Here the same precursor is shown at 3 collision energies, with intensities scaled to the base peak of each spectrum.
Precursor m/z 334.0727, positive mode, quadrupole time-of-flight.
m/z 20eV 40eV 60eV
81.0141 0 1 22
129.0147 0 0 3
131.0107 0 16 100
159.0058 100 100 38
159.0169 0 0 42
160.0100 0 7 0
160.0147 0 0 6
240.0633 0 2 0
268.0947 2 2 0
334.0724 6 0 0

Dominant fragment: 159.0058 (C7H2F3O+) at low energy, 131.0107 (C6H2F3+) at high energy.
Which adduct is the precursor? [M+H]+. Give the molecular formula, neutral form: C14H14F3NO3S. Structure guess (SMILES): O=C(c1cc(F)c(F)c(F)c1)N(C1CC1)C1CCS(=O)(=O)C1.
